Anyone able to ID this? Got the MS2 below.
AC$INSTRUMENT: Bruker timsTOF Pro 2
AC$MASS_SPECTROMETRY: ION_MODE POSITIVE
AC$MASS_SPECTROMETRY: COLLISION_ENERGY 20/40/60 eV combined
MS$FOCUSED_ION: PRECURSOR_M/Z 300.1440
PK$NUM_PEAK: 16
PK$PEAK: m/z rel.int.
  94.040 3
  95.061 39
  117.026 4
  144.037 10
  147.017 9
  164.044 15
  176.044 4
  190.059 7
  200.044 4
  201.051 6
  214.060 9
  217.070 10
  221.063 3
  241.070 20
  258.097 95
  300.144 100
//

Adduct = [M+H]+
Formula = C13H16F3N5
Smiles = Cc1nn(C(C)C)c(C)c1Nc1nccc(C(F)(F)F)n1
